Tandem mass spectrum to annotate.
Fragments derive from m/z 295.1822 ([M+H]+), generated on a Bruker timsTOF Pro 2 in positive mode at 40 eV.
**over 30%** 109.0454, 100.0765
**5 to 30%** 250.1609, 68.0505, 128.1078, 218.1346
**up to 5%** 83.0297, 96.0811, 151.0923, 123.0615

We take [M+H]+, so the intact neutral weighs 295.1822 - 1.0073 = 294.1749 Da.
Mass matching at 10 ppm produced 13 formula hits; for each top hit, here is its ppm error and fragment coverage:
C16H23FN2O2 +1.9 ppm, 100%
C13H24F2N2O3 -2.0 ppm, 48%
C9H20F2N8O +7.2 ppm, 50%
C11H26N4O3S +8.0 ppm, 48%
C16H23FN2O2 accounts for the largest share of fragment intensity and is selected (+1.9 ppm, RDBE 6).
Fragment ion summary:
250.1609 C15H21FNO+, loss of formamide (or NH3 + CO) (CH3NO)
218.1346 C14H17FN+, loss of C2H7NO2
128.1078 C7H14NO+, loss of C9H10FNO
109.0454 C7H6F+, loss of C9H18N2O2; fluorobenzyl
100.0765 C5H10NO+, loss of C11H14FNO
68.0505 C4H6N+, loss of C12H18FNO2
Candidate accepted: COC1CC(C(N)=O)N(C(C)CCc2cccc(F)c2)C1, C16H23FN2O2.
